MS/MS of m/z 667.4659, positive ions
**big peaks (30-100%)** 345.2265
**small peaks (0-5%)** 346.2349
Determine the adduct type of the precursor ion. [2M+Na]+
What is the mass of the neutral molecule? 322.2369
Formula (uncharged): C17H30N4O2
Major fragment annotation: 345.2265 C17H30N4NaO2+
Which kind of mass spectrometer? Bruker timsTOF Pro 2
Collision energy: 40 eV
